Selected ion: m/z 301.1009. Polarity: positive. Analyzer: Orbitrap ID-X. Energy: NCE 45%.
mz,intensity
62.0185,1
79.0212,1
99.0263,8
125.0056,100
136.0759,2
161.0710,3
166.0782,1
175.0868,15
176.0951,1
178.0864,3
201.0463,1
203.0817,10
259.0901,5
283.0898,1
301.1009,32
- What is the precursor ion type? [M+H]+
- Interpret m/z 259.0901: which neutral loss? C2H2O
- Neutral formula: C16H16N2O2S
- Annotation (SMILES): Cc1ccsc1C(=O)Nc1ccc2c(c1)CCC(=O)N2C
